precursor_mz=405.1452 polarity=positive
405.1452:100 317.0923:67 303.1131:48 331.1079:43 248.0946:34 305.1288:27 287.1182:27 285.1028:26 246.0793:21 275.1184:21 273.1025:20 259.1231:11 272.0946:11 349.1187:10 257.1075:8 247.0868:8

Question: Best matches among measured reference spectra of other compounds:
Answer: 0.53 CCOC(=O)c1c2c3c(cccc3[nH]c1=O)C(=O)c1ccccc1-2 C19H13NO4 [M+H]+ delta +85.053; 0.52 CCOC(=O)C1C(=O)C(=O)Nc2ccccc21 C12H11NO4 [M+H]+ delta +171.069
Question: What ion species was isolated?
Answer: [M+H]+
Question: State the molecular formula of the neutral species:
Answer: C23H20N2O5
Question: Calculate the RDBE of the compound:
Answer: 15
Question: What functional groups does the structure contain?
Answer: ester, lactone, benzene ring, pyridine
Question: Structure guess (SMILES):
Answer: CCC(=O)OC1(CC)C(=O)OCc2c1cc1n(c2=O)Cc2cc3ccccc3nc2-1
Question: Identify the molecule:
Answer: Camptothecin-20-O-propionate
Question: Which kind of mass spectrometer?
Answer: Orbitrap ID-X
Question: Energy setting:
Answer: NCE 20/45/60 merged
